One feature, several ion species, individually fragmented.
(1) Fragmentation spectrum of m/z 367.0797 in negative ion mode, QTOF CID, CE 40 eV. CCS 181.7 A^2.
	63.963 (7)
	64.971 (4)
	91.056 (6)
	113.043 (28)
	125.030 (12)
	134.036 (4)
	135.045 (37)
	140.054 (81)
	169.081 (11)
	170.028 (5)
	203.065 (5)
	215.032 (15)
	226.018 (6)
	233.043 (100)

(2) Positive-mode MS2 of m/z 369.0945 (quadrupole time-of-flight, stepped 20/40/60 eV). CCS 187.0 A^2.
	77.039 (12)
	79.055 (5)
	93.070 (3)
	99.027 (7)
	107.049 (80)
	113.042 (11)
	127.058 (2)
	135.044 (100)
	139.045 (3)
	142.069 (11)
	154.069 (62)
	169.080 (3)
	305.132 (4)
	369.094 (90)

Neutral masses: 368.0870 from 367.0797 as [M-H]-; 368.0872 from 369.0945 as [M+H]+.
Deduce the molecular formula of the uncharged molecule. C16H20N2O4S2. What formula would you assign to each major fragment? from the [M+H]+ precursor, 154.069 C8H12NS+, 142.069 C7H12NS+, 135.044 C8H7O2+, 107.049 C7H7O+, 77.039 C6H5+. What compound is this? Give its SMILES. C(C)(C)(C)c1csc(CNS(=O)(=O)Cc2ccc(C(=O)O)cc2)n1.
